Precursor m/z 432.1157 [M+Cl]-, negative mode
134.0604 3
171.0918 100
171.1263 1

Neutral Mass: 397.1460
Formula: C21H23N3O3S
Smiles: CC(=O)c1ccc(S(=O)(=O)NCCn2nc(C)c(-c3ccccc3)c2C)cc1
Instrument: Orbitrap ID-X
Collision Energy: NCE 60%
